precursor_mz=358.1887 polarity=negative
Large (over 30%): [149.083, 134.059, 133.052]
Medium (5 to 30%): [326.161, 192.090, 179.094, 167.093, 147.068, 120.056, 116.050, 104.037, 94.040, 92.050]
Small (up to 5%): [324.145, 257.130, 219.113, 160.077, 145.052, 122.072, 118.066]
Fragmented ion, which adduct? [M-H]-
Best-fit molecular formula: C18H25N5O3
Major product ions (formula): 326.161 C17H20N5O2-; 179.094 C8H11N4O-; 149.083 C7H9N4-; 134.059 C8H8NO-; 133.052 C6H5N4-
Output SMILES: C1(c2c[nH]nn2)CN(CC(=O)NCc2ccccc2COC)CC1OC
MS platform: Bruker timsTOF Pro 2
Which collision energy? 40 eV
Collision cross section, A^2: 186.1
